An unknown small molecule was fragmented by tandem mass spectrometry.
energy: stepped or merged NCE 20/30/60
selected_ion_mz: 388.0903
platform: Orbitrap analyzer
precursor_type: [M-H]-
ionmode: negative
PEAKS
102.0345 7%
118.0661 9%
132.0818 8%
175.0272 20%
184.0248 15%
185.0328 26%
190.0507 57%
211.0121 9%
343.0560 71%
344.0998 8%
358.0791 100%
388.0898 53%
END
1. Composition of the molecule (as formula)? C19H14F3N3O3
2. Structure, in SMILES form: OCC1(c2ccccc2)C(=O)N(c2ccc(C#N)c(C(F)(F)F)c2)C(=O)N1C
